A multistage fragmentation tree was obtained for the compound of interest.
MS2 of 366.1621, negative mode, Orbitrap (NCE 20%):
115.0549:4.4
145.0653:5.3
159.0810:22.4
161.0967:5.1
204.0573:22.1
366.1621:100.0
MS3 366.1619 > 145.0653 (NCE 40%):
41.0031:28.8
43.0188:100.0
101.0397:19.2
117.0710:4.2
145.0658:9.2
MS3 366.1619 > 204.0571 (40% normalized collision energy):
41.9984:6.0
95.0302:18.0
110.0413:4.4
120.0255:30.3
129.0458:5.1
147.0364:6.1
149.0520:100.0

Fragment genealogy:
C21H21FN3O2- -(C11H12FN3O)-> C10H9O-
Adduct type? [M-H]-
From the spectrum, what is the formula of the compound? C21H22FN3O2
Can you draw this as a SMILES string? Cn1c(CNC(=O)C2(c3ccccc3)CCOCC2)nc2cc(F)ccc21
